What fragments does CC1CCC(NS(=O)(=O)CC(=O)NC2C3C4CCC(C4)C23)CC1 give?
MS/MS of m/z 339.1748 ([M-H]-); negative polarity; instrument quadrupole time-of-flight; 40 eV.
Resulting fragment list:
**abundant [30-100%]** 190.091
**less abundant [5-30%]** 93.997, 175.067
**low abundance [0-5%]** 63.963, 78.986
Ion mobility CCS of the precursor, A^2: 190.0
